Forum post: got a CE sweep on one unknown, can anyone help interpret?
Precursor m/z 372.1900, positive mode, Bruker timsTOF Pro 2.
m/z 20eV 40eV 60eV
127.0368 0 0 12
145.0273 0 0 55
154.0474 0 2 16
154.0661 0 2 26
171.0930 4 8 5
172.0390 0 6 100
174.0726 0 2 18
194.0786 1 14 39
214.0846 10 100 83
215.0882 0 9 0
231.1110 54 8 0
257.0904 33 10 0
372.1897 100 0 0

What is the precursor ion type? [M+H]+. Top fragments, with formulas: 257.0904 C12H12F3N2O+, 231.1110 C11H14F3N2+, 214.0846 C11H11F3N+. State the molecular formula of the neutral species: C18H24F3N3O2. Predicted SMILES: O=C(NC1CCC(O)CC1)NC1CCN(c2ccccc2C(F)(F)F)C1.
